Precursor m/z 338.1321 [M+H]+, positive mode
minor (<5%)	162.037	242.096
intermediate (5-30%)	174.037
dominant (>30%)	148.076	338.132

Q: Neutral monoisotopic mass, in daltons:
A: 337.1249
Q: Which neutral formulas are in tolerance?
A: C19H19N3OS (-0.2 ppm), C9H23ClF2N5O2P (+0.7 ppm), C8H19ClF3N7O2 (+2.2 ppm), C20H20NO2P (+4.9 ppm); 28 CHNOPSFCl formulas within 5 ppm
Q: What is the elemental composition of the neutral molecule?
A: C19H19N3OS
Q: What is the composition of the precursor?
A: C19H20N3OS+
Q: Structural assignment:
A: CN(C)c1cccc(C(=O)NCc2cccnc2-c2cccs2)c1
Q: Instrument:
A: Orbitrap ID-X
Q: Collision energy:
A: NCE 20
